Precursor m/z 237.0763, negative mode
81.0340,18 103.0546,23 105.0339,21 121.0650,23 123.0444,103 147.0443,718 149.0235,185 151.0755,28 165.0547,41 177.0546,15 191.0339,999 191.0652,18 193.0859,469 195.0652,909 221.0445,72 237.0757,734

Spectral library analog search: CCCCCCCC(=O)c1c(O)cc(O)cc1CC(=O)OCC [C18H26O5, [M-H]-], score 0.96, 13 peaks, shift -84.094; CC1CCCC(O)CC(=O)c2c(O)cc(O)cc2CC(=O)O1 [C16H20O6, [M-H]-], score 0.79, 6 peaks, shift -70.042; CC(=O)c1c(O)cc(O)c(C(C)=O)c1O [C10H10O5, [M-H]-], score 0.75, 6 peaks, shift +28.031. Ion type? [M-H]-. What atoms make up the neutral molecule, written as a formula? C12H14O5. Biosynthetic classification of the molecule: Polyketides; Aromatic polyketides. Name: Curvulin. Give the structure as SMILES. CCOC(=O)Cc1cc(O)cc(O)c1C(C)=O. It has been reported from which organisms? Pseudocochliobolus pallescens, Curvularia lunata. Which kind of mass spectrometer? Orbitrap ID-X. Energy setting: NCE 30%.
